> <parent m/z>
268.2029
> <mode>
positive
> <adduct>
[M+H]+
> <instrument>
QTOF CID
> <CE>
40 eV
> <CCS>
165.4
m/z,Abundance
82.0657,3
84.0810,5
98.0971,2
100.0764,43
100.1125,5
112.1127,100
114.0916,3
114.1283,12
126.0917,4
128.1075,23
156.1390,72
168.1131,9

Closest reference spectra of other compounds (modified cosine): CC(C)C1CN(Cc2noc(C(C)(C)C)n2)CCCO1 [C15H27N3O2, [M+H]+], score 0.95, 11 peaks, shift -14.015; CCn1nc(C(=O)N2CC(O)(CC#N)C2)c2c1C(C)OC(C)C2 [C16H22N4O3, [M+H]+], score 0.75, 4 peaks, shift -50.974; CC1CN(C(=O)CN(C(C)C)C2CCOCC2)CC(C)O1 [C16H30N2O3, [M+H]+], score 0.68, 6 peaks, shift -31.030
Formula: C14H25N3O2
Formula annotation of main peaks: 156.1390 C9H18NO+; 112.1127 C7H14N+; 100.0764 C5H10NO+
Which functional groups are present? tertiary amine
2D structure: CC(C)C1CN(Cc2noc(CCC)n2)CCCO1
